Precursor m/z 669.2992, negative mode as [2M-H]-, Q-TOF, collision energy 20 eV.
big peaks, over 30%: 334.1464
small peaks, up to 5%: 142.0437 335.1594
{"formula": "C14H21N7OS", "precursor_ion": "C28H41N14O2S2-", "groups": "urea", "smiles": "CCCc1nnc(NC(=O)NCc2nnc3n2CCCCC3)s1"}
